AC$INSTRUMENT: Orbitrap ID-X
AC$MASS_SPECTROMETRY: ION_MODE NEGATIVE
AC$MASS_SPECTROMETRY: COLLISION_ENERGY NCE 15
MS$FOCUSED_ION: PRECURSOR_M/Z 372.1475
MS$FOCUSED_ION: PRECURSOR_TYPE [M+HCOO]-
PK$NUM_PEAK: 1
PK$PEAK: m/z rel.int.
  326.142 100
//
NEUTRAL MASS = 327.1495
FORMULA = C17H18FN5O
PRECURSOR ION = C18H19FN5O3-
RDBE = 11
SMILES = O=C(c1cc2cc(F)ccc2[nH]1)N1CCCC(Cn2ccnn2)C1
